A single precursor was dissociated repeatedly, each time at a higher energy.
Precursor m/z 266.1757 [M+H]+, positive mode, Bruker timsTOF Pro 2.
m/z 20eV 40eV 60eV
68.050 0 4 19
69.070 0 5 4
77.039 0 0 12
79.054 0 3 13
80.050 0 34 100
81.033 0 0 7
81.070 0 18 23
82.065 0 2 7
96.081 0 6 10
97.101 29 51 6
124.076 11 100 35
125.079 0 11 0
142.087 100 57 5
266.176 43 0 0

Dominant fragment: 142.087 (C7H12NO2+) at low energy, 80.050 (C5H6N+) at high energy.
Q: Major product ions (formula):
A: 142.087 C7H12NO2+, 124.076 C7H10NO+, 97.101 C7H13+, 96.081 C6H10N+, 81.070 C6H9+, 80.050 C5H6N+, 79.054 C6H7+, 77.039 C6H5+
Q: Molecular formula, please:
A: C15H23NO3
Q: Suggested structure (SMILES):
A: O=C(O)C1CC2CCC1N2C(=O)C1CCCCCC1
